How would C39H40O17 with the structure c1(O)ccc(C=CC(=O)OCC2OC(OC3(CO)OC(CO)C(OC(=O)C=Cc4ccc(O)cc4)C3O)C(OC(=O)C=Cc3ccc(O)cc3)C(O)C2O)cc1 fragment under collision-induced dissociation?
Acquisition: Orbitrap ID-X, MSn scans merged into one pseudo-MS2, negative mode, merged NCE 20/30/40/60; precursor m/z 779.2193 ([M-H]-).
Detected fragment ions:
strong (>30%): 117.0345 [C8H5O-] 119.0502 [C8H7O-] 145.0294 [C9H5O2-]
medium (5-30%): 89.0396 [C7H5-] 159.0451 [C10H7O2-] 163.0400 [C9H7O3-] 187.0397 [C11H7O3-]
weak (<5%): 93.0345 [C6H5O-] 116.0267 [C8H4O-] 130.0424 [C9H6O-] 131.0502 [C9H7O-] 158.0373 [C10H6O2-] 469.1337 [C21H25O12-]
